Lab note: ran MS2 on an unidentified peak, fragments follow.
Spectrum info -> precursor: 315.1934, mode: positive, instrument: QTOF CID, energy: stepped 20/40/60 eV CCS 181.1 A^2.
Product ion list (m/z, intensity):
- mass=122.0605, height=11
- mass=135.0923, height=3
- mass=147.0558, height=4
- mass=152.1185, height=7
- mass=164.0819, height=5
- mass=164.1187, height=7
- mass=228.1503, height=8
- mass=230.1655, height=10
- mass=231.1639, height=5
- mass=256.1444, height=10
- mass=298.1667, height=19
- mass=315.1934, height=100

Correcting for [M+H]+, the parent compound comes out at 315.1934 - 1.0073 = 314.1861 Da.
Searched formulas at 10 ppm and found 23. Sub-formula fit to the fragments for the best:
C13H23FN6O2 -1.7 ppm, 96%
C16H22N6O +2.0 ppm, 100%
C14H27N4O2P -3.3 ppm, 76%
Assigned: C16H22N6O; ppm error +2.0; rings + double bonds 9.
Fragment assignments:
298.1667 C16H20N5O+, loss of ammonia (H3N)
164.1187 C9H14N3+, loss of C7H9N3O
164.0819 C8H10N3O+, loss of C8H13N3
152.1185 C8H14N3+, loss of C8H9N3O
147.0558 C8H7N2O+, loss of C8H16N4
135.0923 C8H11N2+, loss of C8H12N4O
Substructure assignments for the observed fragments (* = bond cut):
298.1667 *c1nc(O)cc(C2CCN(c3cc(CC)nc(CC)n3)C2)n1
152.1185 *N(*)c1cc(CC)nc(CC)n1
135.0923 *c1cc(CC)nc(CC)n1
Best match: CCc1cc(N2CCC(c3cc(O)nc(N)n3)C2)nc(CC)n1 [C16H22N6O]
